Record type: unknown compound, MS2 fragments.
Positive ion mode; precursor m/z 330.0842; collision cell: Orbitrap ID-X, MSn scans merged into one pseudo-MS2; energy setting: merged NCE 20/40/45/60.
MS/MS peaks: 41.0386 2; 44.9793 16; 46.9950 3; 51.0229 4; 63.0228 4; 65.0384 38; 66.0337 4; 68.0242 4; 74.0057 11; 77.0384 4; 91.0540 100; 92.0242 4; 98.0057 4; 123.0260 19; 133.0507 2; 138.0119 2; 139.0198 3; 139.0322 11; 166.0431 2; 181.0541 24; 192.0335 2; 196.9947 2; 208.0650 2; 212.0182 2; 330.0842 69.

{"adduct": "[M+H]+", "formula": "C15H15N5S2", "smiles": "c1ccccc1CSc1ncn(-c2cc(C)nc(SC)n2)n1", "name": "4-[3-(benzylsulfanyl)-1H-1,2,4-triazol-1-yl]-6-methyl-2-(methylsulfanyl)pyrimidine"}
